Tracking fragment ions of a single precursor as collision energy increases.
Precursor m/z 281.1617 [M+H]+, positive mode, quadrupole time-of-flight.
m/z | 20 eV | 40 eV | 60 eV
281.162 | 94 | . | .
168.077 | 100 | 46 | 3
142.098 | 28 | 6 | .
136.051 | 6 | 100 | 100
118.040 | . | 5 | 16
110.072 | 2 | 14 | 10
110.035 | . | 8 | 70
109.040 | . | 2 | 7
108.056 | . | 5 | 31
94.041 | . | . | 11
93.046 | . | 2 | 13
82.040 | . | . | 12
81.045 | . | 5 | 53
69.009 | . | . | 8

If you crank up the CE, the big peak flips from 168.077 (C7H10N3O2+) to 136.051 (C6H6N3O+).
Q: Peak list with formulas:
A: 168.077 C7H10N3O2+; 142.098 C6H12N3O+; 136.051 C6H6N3O+; 118.040 C6H4N3+; 110.072 C5H8N3+; 110.035 C4H4N3O+; 108.056 C5H6N3+; 94.041 C4H4N3+
Q: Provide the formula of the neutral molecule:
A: C13H20N4O3
Q: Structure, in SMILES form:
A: N(C(=O)C(=O)NCC1CCC1)c1ccn(CCOC)n1
